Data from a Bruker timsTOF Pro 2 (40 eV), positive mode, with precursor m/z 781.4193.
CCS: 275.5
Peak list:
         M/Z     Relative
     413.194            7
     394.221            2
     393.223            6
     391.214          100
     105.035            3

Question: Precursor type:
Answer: [2M+H]+
Question: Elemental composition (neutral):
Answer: C23H26N4O2
Question: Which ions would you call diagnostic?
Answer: 105.035 = benzoyl
Question: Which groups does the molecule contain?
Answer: amide; nitrile; benzene ring; pyridine; piperidine
Question: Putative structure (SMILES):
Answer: Cc1ccc(C#N)c(NC2CCOC2C2CCN(C(=O)c3ccccc3)CC2)n1
